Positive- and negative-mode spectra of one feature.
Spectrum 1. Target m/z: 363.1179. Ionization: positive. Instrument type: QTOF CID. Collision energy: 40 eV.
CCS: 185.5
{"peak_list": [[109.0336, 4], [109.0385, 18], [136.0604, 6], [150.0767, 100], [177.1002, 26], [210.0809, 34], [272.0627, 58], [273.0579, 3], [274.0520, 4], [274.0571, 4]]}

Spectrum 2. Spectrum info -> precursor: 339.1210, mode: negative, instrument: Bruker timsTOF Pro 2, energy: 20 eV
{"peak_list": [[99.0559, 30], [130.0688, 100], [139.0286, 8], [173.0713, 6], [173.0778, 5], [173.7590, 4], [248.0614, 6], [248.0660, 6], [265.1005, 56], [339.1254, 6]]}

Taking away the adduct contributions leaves 340.1287 from 363.1179 as [M+Na]+; 340.1283 from 339.1210 as [M-H]-.
Provide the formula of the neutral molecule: C16H24N2O2S2. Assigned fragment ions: from the [M+Na]+ precursor, 272.0627 C9H17N2NaO2S2+; 210.0809 C8H15N2NaOS+; 177.1002 C8H14N2NaO+; 150.0767 C6H11N2NaO+; 136.0604 C5H9N2NaO+. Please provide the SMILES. CC1CN(C(=O)NCCS(=O)Cc2ccccc2)CC(C)S1.
